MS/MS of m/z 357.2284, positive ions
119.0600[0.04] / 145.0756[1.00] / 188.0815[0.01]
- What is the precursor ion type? [M+H]+
- Which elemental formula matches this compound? C20H28N4O2
- Fragmentation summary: 145.0756 C9H9N2+, 119.0600 C7H7N2+
- Which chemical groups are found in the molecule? urea, pyridine, imidazole
- What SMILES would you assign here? Cc1ccc2nc(CNC(=O)NC3CCC4(CCOCC4)CC3)cn2c1
- Instrument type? Orbitrap ID-X
- CE: NCE 60
